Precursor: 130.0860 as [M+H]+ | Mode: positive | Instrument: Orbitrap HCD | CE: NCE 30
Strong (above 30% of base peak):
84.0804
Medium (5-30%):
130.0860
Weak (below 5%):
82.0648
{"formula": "C6H11NO2", "fragments": "84.0804 C5H10N+", "neutral_losses": "CH2O2 (formic acid (or H2O + CO)) to 84.0804", "rdbe": "2", "class": "Carboxylic acids and derivatives", "smiles": "CN1CCCC1C(=O)O", "name": "N-Methyl-L-proline", "main_family": "Rutaceae"}
